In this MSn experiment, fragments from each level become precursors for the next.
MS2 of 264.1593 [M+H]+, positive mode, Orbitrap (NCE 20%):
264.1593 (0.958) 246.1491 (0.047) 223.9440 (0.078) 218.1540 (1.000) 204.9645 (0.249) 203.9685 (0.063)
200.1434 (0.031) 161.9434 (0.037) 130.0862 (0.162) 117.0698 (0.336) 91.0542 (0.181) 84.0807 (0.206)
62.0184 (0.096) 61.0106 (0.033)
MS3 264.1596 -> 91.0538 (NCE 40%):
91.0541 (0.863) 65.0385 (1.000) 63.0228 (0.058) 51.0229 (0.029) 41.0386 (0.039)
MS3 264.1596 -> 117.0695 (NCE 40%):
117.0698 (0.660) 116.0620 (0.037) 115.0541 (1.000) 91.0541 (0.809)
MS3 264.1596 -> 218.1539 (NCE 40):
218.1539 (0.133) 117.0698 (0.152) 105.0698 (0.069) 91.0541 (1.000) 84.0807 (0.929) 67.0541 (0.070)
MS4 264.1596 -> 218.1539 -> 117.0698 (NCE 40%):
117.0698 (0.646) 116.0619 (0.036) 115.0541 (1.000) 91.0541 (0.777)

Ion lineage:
C15H22NO3+ -(C8H15NO3)-> C7H7+
C15H22NO3+ -(C6H13NO3)-> C9H9+
C15H22NO3+ -(CH2O2)-> C14H20NO+ -(C5H11NO)-> C9H9+
Formula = C15H21NO3
Smiles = OC(=O)C1(NC(CO)Cc2ccccc2)CCCC1
